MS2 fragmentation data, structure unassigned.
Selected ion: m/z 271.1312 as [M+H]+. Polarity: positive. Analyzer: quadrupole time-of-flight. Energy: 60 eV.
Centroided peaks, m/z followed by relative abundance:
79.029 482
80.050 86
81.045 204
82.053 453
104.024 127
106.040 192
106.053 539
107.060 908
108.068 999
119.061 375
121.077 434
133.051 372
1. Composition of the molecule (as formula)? C13H14N6O
2. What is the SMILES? N#Cc1nccnc1NCC1CCOC1c1ncc[nH]1
